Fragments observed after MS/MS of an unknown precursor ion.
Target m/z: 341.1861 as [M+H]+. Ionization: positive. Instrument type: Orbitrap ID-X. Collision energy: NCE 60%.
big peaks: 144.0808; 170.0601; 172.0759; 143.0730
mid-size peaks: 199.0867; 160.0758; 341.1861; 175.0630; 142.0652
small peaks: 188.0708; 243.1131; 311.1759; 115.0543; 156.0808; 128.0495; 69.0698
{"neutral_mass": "340.1787", "formula": "C20H24N2O3", "rdbe": "10", "smiles": "Cc1ccc2cc(C(=O)N3CC(C)OC4(CCOCC4)C3)ccc2n1"}
